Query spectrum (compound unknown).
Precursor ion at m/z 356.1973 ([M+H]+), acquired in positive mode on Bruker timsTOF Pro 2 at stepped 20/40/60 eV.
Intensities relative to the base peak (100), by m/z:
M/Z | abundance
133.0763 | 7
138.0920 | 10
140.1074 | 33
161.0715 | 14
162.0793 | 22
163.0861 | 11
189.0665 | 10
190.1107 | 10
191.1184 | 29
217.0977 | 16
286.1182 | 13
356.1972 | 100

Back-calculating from [M+H]+, 356.1973 - 1.0073 yields a neutral mass of 355.1900 Da.
The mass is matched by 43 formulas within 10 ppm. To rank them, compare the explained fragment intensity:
C20H25N3O3 +1.2 ppm, 100%
C15H26ClN7O +3.6 ppm, 100%
C16H21N9O +8.8 ppm, 100%
The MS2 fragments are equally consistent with C20H25N3O3 and with C16H21N9O; C20H25N3O3 is the formula (+1.2 ppm, RDBE 10).
Identify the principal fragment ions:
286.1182 C15H16N3O3+, loss of C5H10
217.0977 C12H13N2O2+, loss of C8H13NO
191.1184 C11H15N2O+, loss of C9H11NO2
190.1107 C11H14N2O+, loss of C9H12NO2
189.0665 C10H9N2O2+, loss of C10H17NO
163.0861 C9H11N2O+, loss of C11H15NO2
162.0793 C9H10N2O+, loss of C11H16NO2
161.0715 C9H9N2O+, loss of C11H17NO2
140.1074 C8H14NO+, loss of C12H12N2O2
Fragments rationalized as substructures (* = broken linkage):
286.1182 *c1cc(C(=O)Nc2ccc3c(c2)CCC(=O)N3CC)on1
217.0977 *C(=O)Nc1ccc2c(c1)CCC(=O)N2CC
191.1184 *Nc1ccc2c(c1)CCC(=O)N2CC
190.1107 *Nc1ccc2c(c1)CCC(=O)N2CC
The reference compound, c1(NC(=O)c2cc(C(CC)CC)no2)ccc2c(c1)CCC(=O)N2CC, has the formula C20H25N3O3.
